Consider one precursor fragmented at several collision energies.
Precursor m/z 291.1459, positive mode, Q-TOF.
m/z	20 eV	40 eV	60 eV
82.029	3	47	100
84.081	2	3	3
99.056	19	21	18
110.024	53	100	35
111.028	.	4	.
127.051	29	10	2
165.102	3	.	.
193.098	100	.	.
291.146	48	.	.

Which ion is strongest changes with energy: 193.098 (C10H13N2O2+) at the low end, 82.029 (C4H4NO+) at the high end.
1. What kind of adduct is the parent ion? [M+H]+
2. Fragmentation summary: 193.098 C10H13N2O2+, 127.051 C5H7N2O2+, 110.024 C5H4NO2+, 99.056 C4H7N2O+, 82.029 C4H4NO+
3. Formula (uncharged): C14H18N4O3
4. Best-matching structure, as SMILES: Cc1ncoc1C(=O)NC1CCCC1Oc1cnn(C)c1
